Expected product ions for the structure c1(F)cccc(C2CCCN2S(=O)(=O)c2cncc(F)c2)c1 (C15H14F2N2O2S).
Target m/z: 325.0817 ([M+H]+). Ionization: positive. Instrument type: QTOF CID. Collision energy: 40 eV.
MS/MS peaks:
86.041 4
96.025 5 C5H3FN+
97.033 4
98.041 25
109.045 10 C7H6F+
113.028 2
114.035 11
122.041 2
127.055 5
146.053 2
147.061 34 C10H8F+
149.076 6 C10H10F+
162.002 4 C5H5FNO2S+
164.088 100
